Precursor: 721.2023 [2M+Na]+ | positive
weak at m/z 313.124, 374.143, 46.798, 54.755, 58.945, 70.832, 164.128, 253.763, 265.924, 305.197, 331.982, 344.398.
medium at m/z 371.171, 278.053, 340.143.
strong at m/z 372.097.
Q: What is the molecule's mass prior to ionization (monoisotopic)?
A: 349.1063
Q: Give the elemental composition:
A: C19H15N3O4
Q: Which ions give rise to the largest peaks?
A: 278.053 C13H9N3NaO3+
Q: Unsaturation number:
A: 14
Q: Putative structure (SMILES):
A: Cc1nonc1NC(=O)c1oc2ccccc2c1COc1ccccc1
Q: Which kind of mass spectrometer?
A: Bruker timsTOF Pro 2
Q: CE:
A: stepped 20/40/60 eV
Q: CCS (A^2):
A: 261.7
